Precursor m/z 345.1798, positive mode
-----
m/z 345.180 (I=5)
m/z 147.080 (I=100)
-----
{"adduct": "[M+H]+", "candidate_formulas": "C9H26Cl2N10 (+1.8 ppm), C19H24N2O4 (-3.1 ppm), C11H26ClFN6O3 (-4.0 ppm), C15H20N8O2 (+4.7 ppm); 23 CHNOPSFCl formulas within 5 ppm", "formula": "C19H24N2O4", "precursor_ion": "C19H25N2O4+", "fragments": "147.080 C10H11O+", "smiles": "CCCc1ccc(C(=O)N2CCC(N3C(=O)COCC3=O)CC2)cc1", "instrument": "Orbitrap ID-X", "collision_energy": "30% (normalized)"}
